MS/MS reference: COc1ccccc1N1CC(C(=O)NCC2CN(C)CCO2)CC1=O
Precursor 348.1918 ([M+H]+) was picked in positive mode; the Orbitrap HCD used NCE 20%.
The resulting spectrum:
114.091 / 4 = C6H12NO+
136.076 / 27 = C8H10NO+
213.123 / 38 = C10H17N2O3+
348.191 / 100 = C18H26N3O4+
